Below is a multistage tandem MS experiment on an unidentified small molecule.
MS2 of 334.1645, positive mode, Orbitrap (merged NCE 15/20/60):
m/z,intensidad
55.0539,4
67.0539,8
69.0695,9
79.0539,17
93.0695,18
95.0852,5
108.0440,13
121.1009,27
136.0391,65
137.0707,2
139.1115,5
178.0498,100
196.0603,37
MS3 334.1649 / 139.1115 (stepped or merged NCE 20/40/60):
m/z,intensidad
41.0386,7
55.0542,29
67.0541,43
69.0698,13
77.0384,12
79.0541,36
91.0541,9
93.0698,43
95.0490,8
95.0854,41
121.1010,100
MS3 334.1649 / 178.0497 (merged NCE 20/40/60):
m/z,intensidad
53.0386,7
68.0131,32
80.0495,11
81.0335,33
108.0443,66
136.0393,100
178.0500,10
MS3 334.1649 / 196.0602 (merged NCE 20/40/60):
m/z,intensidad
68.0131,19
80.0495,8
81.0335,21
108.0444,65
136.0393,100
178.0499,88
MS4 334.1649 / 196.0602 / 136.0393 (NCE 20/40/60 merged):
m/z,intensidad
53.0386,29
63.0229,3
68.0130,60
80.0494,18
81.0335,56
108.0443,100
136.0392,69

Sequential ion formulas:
C18H24NO5+, minus C9H9NO4 gives C9H15O+
C18H24NO5+, minus C9H16O2 gives C9H8NO3+
C18H24NO5+, minus C9H14O gives C9H10NO4+, minus C2H4O2 gives C7H6NO2+
How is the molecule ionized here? [M+H]+. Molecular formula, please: C18H23NO5. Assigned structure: CC(=O)Oc1ccc(NC(=O)CCC2CCCCC2)c(C(=O)O)c1.
